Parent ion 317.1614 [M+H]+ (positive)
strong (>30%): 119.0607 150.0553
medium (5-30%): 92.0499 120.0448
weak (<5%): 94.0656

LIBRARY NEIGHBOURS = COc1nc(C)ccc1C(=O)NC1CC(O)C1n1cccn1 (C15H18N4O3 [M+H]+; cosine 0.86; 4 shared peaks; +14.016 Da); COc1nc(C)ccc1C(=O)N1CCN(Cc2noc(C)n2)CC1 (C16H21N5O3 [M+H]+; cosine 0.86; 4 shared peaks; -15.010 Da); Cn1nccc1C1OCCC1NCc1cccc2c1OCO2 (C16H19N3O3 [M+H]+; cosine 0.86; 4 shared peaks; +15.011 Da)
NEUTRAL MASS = 316.1535
CANDIDATE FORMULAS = C16H20N4O3 (+1.8 ppm), C15H25ClN2O3 (-3.9 ppm), C15H24O7 (+6.1 ppm), C13H24N4O3S (-8.8 ppm); 36 CHNOPSFCl formulas within 10 ppm
FORMULA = C16H20N4O3
FRAGMENTS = 150.0553 C8H8NO2+, 120.0448 C7H6NO+, 119.0607 C7H7N2+, 94.0656 C6H8N+, 92.0499 C6H6N+
GROUPS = amide; methoxy; pyridine; pyrrolidine; imidazole
SMILES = COc1nc(C)ccc1C(=O)N1CC(OC)CC1c1ncc[nH]1
NAME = 3-[(4R)-2-(1H-imidazol-2-yl)-4-methoxypyrrolidine-1-carbonyl]-2-methoxy-6-methylpyridine
INSTRUMENT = Bruker timsTOF Pro 2
COLLISION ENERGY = 40 eV
CCS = 174.8
